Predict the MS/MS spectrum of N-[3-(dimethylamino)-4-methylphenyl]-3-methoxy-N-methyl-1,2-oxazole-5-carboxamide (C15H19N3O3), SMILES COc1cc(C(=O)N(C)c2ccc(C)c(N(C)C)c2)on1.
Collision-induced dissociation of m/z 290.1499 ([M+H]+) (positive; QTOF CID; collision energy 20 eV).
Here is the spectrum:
134.0966 (4), 139.0501 (3), 163.1236 (3), 173.1081 (2), 189.1024 (2), 190.1099 (3), 203.1181 (22), 215.1058 (12), 218.1053 (11), 229.0974 (6), 230.1285 (9), 231.1117 (5), 232.1192 (3), 233.1287 (33), 243.1008 (9), 247.1318 (3), 258.1239 (38), 262.1551 (4), 275.1264 (3), 290.1501 (100)
CCS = 171.8
